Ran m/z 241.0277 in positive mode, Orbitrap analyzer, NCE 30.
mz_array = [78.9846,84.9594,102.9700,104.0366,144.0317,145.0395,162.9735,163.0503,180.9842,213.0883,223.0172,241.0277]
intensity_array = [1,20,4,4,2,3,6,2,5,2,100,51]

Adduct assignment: [M+H]+. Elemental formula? C9H8N2O4S. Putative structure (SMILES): CS(=O)(=O)c1nc(C(=O)O)c2ccccn12.
